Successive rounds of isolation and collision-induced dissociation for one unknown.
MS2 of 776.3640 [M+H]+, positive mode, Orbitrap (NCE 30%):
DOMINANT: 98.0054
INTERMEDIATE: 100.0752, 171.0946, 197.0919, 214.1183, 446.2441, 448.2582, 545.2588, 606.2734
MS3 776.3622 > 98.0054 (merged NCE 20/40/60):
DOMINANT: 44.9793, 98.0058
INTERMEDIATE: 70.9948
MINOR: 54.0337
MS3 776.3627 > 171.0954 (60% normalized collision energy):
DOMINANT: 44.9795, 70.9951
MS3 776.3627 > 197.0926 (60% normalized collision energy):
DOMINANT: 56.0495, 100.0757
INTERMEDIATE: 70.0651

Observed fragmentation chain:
C40H54N7O5S2+ -(C36H50N6O5S)-> C4H4NS+
C40H54N7O5S2+ -(C32H39N5O5S)-> C8H15N2S+
C40H54N7O5S2+ -(C31H41N5O2S2)-> C9H13N2O3+
Q: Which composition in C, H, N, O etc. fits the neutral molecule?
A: C40H53N7O5S2
Q: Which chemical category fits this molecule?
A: Carboxylic acids and derivatives / Amino acids, peptides, and analogues
Q: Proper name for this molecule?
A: Cobicistat
Q: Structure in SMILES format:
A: C(CC(Cc1ccccc1)NC(=O)OCc1cncs1)C(Cc1ccccc1)NC(=O)C(CCN1CCOCC1)NC(=O)N(C)Cc1csc(C(C)C)n1
